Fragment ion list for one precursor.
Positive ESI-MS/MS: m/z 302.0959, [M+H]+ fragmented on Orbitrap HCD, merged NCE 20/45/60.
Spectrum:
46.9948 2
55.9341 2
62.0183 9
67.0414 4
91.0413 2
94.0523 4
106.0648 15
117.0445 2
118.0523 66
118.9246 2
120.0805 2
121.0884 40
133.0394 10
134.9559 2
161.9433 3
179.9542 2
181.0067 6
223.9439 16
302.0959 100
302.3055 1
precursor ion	C15H16N3O2S+
formula	C15H15N3O2S
groups	aniline nitrogen; sulfonamide; benzene ring; pyridine
smiles	CCc1cccc(NS(=O)(=O)c2c[nH]c3ncccc23)c1
name	N-(3-ethylphenyl)-1H-pyrrolo[2,3-b]pyridine-3-sulfonamide
